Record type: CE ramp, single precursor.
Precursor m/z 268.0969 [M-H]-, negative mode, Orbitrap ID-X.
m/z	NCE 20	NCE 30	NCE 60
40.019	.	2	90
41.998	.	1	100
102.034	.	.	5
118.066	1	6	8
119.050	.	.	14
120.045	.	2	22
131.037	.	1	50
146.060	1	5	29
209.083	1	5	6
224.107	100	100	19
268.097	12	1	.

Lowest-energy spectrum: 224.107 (C15H14NO-) on top. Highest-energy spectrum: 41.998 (CNO-) on top.
Exercise: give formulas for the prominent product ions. 224.107 C15H14NO-; 146.060 C9H8NO-; 131.037 C8H5NO-; 120.045 C7H6NO-; 119.050 C8H7O-; 41.998 CNO-; 40.019 C2H2N-. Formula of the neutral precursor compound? C16H15NO3. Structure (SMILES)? O=C(NC(C)c1ccccc1)c1ccccc1C(=O)O.
